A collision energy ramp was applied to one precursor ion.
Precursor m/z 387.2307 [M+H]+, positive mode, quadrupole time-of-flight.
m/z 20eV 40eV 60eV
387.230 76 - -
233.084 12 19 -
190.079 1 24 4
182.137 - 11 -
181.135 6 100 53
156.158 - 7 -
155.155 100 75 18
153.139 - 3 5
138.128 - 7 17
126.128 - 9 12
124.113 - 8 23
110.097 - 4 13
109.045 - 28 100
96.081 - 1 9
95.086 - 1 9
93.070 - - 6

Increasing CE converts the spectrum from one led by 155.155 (C9H19N2+) to one led by 109.045 (C7H6F+).
1. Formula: C20H27FN6O
2. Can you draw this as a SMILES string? c1ccc(F)cc1Cn1cnc(CNC(=O)N2CCC3(CCCN(C)C3)C2)n1
3. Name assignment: N-({1-[(3-fluorophenyl)methyl]-1H-1,2,4-triazol-3-yl}methyl)-7-methyl-2,7-diazaspiro[4.5]decane-2-carboxamide
